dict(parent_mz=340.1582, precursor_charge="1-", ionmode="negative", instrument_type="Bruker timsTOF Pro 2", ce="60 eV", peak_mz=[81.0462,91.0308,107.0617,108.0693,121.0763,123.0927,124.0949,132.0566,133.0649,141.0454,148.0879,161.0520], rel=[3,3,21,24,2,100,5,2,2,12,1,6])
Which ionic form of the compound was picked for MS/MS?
[M-H]-
Assigned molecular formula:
C18H20FN5O
Composition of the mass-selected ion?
C18H19FN5O-
Main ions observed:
141.0454 C9H5N2-; 123.0927 C7H11N2-; 107.0617 C6H7N2-
Compound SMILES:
Cc1n[nH]c(C(C)C)c1C(=O)NCc1ccc(-n2ccnc2)c(F)c1
